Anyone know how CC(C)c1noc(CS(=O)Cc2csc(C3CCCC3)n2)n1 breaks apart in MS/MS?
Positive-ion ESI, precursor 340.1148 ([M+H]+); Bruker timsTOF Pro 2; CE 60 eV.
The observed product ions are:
  69.070,76 C5H9+
  70.995,402
  96.081,212
  98.006,51 C4H4NS+
  106.065,59
  125.030,85 C6H7NS+
  134.097,166
  138.037,176 C7H8NS+
  139.044,90 C7H9NS+
  166.069,184 C9H12NS+
  167.077,1000 C9H13NS+
  169.073,69
CCS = 175.2
